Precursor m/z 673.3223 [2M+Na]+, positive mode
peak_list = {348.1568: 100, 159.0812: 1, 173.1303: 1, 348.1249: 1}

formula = C20H23NO3
precursor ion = C40H46N2NaO6+
fragments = 348.1568 C20H23NNaO3+
name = N-[2-(3-ethoxyphenyl)cyclopropyl]-3-methoxy-4-methylbenzamide
smiles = CCOc1cccc(C2CC2NC(=O)c2ccc(C)c(OC)c2)c1
instrument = Bruker timsTOF Pro 2
collision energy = 60 eV
ccs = 262.1
